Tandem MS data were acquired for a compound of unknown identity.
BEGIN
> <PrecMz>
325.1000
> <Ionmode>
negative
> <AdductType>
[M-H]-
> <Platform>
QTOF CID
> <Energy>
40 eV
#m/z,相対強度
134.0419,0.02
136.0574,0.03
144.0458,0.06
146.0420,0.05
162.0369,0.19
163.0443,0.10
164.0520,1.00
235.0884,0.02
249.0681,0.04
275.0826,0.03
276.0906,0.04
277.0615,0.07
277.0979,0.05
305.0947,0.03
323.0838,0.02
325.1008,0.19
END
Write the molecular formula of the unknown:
C18H15FN2O3
SMILES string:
O=C1CCc2cc(C(=O)Nc3ccc4c(c3)COC4)c(F)cc2N1
